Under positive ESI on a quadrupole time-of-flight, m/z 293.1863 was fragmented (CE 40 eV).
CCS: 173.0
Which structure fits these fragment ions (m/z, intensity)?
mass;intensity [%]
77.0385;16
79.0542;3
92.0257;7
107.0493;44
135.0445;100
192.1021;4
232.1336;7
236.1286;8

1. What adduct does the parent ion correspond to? [M+H]+
2. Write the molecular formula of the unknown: C16H24N2O3
3. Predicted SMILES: COc1cccc(C(=O)N2CC(C)N(CCO)C(C)C2)c1
